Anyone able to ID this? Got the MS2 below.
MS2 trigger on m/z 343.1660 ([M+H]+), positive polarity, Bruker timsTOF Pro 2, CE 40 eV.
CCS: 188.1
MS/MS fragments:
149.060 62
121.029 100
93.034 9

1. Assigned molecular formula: C19H22N2O4
2. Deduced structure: c1(OCC)ccc(C(=O)N2CCC(NC(=O)c3ccoc3)CC2)cc1
